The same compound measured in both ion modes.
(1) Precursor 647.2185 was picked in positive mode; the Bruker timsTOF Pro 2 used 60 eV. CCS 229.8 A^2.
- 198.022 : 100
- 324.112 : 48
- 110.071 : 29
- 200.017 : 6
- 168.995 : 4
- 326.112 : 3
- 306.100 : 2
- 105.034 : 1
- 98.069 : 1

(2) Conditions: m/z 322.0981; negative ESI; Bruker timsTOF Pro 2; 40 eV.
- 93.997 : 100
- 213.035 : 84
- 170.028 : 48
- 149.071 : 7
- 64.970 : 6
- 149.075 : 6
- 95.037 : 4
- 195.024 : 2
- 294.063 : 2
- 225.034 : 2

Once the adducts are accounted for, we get 323.1056 from 647.2185 as [2M+H]+, 323.1054 from 322.0981 as [M-H]-.
{"formula": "C13H17N5O3S", "fragments": "from the [M-H]- precursor, 213.035 C8H9N2O3S-, 170.028 C7H8NO2S-, 95.037 C3H3N4-, 93.997 CH4NO2S-, 64.970 HO2S-", "smiles": "CCn1cnnc1CNC(=O)c1cccc(S(=O)(=O)NC)c1", "name": "N-[(4-ethyl-4H-1,2,4-triazol-3-yl)methyl]-3-(methylsulfamoyl)benzamide"}
